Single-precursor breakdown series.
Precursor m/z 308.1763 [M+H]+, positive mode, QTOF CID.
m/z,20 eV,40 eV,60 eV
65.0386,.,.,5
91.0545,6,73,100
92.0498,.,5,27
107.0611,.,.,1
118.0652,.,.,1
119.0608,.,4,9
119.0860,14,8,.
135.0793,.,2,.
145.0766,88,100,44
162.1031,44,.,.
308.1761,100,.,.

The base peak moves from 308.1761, C19H22N3O+, at the lowest energy to 91.0545, C7H7+, at the highest.
fragments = 162.1031 C9H12N3+; 145.0766 C9H9N2+; 119.0860 C9H11+; 92.0498 C6H6N+; 91.0545 C7H7+
formula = C19H21N3O
smiles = c1ccc2nc(C(C)NC(=O)C(CC)c3ccccc3)[nH]c2c1
